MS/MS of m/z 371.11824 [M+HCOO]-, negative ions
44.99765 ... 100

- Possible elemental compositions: C17H18N4OS (-0.3 ppm), C13H23FO6S (+0.3 ppm), C12H22O10 (-3.9 ppm); 27 CHNOPSFCl formulas within 5 ppm
- Molecular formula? C17H18N4OS
- Annotation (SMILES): OCCCn1c(SCc2ccccc2)nnc1-c1cccnc1
- MS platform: Orbitrap ID-X
- Which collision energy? NCE 15%
